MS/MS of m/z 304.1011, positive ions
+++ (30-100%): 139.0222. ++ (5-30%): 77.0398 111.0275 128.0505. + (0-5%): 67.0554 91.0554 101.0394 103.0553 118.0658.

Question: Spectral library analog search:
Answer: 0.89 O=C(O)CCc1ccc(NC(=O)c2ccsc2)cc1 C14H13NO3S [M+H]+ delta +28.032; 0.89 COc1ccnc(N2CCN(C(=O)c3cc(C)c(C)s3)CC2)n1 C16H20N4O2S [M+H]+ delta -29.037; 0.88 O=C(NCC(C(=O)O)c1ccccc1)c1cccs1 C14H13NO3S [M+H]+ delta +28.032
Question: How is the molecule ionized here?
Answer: [M+H]+
Question: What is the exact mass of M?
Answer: 303.0929
Question: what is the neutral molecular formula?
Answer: C16H17NO3S
Question: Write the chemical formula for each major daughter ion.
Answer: 139.0222 C7H7OS+; 128.0505 C9H6N+; 111.0275 C6H7S+; 91.0554 C7H7+; 77.0398 C6H5+
Question: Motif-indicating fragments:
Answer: 91.0554 = benzyl/tropylium; 77.0398 = phenyl
Question: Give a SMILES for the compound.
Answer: Cc1cc(C(=O)Nc2cccc(C(C)C(=O)O)c2)sc1C
Question: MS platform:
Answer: Bruker timsTOF Pro 2
Question: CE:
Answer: 60 eV
Question: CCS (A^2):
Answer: 172.8
